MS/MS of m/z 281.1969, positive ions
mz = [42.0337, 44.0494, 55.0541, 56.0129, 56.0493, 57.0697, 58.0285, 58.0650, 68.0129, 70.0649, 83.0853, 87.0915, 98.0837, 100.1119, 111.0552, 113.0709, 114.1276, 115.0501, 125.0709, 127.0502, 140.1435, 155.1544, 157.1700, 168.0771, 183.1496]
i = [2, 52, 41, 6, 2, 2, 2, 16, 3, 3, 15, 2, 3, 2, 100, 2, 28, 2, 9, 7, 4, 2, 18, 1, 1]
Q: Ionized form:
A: [M+H]+
Q: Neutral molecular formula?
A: C14H24N4O2
Q: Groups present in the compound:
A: amide; tertiary amine; piperazine
Q: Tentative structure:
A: Cc1nonc1CC(=O)N1CCN(C)CC1CC(C)C
Q: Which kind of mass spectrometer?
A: Orbitrap ID-X
Q: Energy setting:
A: 60% (normalized)
